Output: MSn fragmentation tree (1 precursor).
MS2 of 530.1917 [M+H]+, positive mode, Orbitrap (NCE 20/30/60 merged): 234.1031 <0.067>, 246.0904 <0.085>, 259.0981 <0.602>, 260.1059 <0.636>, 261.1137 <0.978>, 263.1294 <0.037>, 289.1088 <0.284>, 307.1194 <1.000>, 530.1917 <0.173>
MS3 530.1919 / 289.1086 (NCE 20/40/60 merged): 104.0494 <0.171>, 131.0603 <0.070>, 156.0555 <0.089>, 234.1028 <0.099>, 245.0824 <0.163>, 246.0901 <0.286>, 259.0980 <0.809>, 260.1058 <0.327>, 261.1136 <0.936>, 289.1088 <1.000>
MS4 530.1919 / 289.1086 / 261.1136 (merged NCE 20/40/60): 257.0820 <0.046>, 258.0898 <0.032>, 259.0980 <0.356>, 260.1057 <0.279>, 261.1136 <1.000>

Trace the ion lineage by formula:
C28H23F3N7O+, minus C11H10F3N3 gives C17H13N4O+, minus CO gives C16H13N4+
Q: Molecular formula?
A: C28H22F3N7O
Q: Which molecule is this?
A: Nilotinib
Q: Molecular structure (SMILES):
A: Cc1cn(-c2cc(NC(=O)c3ccc(C)c(Nc4nccc(-c5cccnc5)n4)c3)cc(C(F)(F)F)c2)cn1
